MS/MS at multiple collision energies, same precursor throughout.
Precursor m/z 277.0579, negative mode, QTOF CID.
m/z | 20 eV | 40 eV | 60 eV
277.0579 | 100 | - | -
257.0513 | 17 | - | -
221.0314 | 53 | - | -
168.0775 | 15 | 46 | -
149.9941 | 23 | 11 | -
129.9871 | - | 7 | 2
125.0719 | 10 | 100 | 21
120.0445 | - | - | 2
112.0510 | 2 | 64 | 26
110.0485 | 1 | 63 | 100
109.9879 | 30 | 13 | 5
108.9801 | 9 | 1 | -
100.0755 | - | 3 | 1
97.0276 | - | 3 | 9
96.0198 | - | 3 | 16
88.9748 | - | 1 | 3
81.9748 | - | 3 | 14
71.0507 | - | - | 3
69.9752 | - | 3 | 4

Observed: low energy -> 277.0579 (C9H11F2N4O2S-) base peak; high energy -> 110.0485 (C5H6N2O-) base peak.
1. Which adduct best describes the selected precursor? [M-H]-
2. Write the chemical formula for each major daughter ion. 257.0513 C9H10FN4O2S-, 221.0314 C6H7F2N4OS-, 149.9941 C3H2F2N3S-, 125.0719 C6H9N2O-, 110.0485 C5H6N2O-
3. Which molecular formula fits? C9H12F2N4O2S
4. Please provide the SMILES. N(C(=O)N1CC(O)(CC)C1)c1nnc(C(F)F)s1
